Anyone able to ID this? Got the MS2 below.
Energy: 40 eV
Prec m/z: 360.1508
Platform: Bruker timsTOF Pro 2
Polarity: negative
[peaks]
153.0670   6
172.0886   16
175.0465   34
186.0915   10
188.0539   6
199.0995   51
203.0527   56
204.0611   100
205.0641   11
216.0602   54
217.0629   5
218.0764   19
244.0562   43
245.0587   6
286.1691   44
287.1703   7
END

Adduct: [M-H]-
Formula: C17H23N5O2S
Smiles: CCc1ccc(-c2nc(SCC(=O)NCC(=O)NC(C)C)n[nH]2)cc1
